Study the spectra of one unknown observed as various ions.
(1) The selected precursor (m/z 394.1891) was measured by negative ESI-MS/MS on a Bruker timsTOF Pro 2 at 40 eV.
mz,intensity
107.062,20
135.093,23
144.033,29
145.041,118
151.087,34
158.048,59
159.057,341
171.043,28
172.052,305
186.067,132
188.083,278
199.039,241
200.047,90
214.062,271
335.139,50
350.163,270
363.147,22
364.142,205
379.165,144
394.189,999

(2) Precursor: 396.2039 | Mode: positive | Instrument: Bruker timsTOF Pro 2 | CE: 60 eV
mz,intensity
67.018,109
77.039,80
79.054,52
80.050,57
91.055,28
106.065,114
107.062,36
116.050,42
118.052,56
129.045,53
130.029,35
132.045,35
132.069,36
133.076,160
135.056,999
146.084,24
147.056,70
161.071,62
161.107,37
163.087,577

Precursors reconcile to 395.1964 from 394.1891 as [M-H]-, 395.1966 from 396.2039 as [M+H]+.
Formula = C21H25N5O3
Fragments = from the [M+H]+ precursor, 163.087 C9H11N2O+; 135.056 C7H7N2O+; 133.076 C8H9N2+; 106.065 C7H8N+; 77.039 C6H5+
Smiles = c12ccccc1c(=O)[nH]c(CN(C)C(=O)c1c3c(nn1CC)C(C)OC(C)C3)n2
